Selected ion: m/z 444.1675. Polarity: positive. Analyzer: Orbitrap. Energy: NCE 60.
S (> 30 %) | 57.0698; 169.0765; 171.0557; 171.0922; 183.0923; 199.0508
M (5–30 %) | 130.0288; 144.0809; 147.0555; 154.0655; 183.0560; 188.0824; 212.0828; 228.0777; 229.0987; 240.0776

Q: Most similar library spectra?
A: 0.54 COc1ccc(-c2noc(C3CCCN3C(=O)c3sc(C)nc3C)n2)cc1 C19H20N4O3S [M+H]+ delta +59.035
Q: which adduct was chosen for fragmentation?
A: [M+H]+
Q: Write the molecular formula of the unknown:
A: C24H21N5O4
Q: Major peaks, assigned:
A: 171.0922 C11H11N2+, 171.0557 C10H7N2O+, 169.0765 C11H9N2+
Q: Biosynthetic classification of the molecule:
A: Alkaloids; Anthranilic acid alkaloids
Q: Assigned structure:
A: CC1NC2N(C1=O)c1ccccc1C21CC2C(=O)N(C)C(O1)c1nc3ccccc3c(=O)n12
Q: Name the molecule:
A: Cottoquinazoline F
